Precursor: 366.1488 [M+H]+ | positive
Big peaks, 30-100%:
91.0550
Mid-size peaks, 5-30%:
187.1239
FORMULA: C17H23N3O4S
FRAGMENTS: 187.1239 C12H15N2+; 91.0550 C7H7+
DIAGNOSTIC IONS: 91.0550 = benzyl/tropylium
GROUPS: ester, sulfonamide, benzene ring, pyrazole
SMILES: CCOC(=O)C(NS(C)(=O)=O)c1c(C)nn(Cc2ccccc2)c1C
INSTRUMENT: Bruker timsTOF Pro 2
COLLISION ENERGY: 40 eV
CCS: 184.3
